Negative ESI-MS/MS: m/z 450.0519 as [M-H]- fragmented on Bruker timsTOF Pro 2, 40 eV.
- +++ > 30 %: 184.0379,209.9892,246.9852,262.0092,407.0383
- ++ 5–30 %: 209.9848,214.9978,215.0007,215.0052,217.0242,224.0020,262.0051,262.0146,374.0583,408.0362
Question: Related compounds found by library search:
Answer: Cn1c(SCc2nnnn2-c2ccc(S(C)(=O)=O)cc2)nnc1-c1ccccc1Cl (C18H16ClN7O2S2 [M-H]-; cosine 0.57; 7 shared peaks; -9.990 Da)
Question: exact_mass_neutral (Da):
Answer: 451.0594
Question: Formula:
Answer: C18H13ClF3N7S
Question: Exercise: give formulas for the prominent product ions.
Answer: 209.9892 C8H5ClN3S-
Question: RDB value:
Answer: 14
Question: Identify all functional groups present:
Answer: thioether; benzene ring; trifluoromethyl; aryl chloride
Question: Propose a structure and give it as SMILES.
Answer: Cn1c(SCc2nnnn2-c2ccc(C(F)(F)F)cc2)nnc1-c1ccccc1Cl
